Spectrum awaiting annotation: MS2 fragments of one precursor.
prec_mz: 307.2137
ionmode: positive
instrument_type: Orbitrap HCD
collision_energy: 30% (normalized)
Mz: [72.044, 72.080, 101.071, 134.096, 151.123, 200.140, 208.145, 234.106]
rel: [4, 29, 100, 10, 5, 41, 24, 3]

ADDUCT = [M+H]+
FORMULA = C16H26N4O2
SMILES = CC(C)C(N)C(=O)NCC(=O)NCCN(C)c1ccccc1
